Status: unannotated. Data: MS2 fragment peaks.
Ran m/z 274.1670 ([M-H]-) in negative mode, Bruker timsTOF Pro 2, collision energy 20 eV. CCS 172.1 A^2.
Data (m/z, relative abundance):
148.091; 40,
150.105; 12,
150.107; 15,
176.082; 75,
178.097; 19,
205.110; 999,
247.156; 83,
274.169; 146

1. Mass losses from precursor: CHN (hydrogen cyanide) to 247.156
2. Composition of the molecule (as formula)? C14H21N5O
3. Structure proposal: CC(C)(C#N)CNC(=O)NCC1CCc2nccn2C1
